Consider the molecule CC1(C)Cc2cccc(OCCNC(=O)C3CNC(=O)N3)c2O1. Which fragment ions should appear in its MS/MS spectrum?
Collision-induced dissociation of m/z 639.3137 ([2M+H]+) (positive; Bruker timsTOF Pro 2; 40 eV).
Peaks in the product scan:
127.0508 (21, C5H7N2O2+), 156.0772 (45, C6H10N3O2+), 208.1344 (6, C12H18NO2+), 291.1344 (89, C15H19N2O4+), 320.1606 (100, C16H22N3O4+)
CCS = 239.4
